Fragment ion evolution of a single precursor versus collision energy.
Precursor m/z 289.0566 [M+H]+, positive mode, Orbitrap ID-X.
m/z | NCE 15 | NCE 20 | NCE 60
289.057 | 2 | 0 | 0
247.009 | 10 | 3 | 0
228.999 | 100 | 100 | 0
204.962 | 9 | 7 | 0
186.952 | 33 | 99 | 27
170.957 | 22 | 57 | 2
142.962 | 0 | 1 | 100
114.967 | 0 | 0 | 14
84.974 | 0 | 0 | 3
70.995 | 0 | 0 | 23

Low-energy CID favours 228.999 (C9H9O3S2+), whereas high-energy CID favours 142.962 (C5H3OS2+).
Identify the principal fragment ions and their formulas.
228.999 C9H9O3S2+; 186.952 C6H3O3S2+; 170.957 C6H3O2S2+; 142.962 C5H3OS2+; 114.967 C4H3S2+
Composition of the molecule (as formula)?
C12H16O4S2
State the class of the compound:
Dicarboxylic acids and derivatives
What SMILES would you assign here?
CC(C)OC(=O)C(C(=O)OC(C)C)=C1SC=CS1
Which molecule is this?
malotilate
